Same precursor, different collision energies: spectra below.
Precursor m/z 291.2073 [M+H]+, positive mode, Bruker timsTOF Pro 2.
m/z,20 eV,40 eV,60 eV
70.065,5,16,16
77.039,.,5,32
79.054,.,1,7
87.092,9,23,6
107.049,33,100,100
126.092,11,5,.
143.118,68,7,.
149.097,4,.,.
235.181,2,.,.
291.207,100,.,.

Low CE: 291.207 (C17H27N2O2+) most intense. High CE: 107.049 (C7H7O+) most intense.
FRAGMENTS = 143.118 C7H15N2O+; 126.092 C7H12NO+; 107.049 C7H7O+; 87.092 C4H11N2+; 77.039 C6H5+; 70.065 C4H8N+
FORMULA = C17H26N2O2
SMILES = CCC(=O)N1CCC(NC(C)CCc2ccc(O)cc2)C1
